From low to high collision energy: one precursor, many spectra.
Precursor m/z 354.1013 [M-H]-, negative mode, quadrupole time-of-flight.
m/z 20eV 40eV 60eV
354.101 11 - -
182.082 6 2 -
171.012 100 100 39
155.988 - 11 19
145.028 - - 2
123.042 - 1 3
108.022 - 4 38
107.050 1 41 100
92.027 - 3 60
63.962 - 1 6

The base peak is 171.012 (C7H7O3S-) when the collision energy is low and 107.050 (C7H7O-) when it is high.
FRAGMENTS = 171.012 C7H7O3S-; 155.988 C6H4O3S-; 108.022 C6H4O2-; 107.050 C7H7O-; 92.027 C6H4O-
FORMULA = C16H21NO6S
SMILES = COc1ccc(S(=O)(=O)CC(C)C(=O)N2CCCC2C(=O)O)cc1
NAME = (2R)-1-[3-(4-methoxybenzenesulfonyl)-2-methylpropanoyl]pyrrolidine-2-carboxylic acid
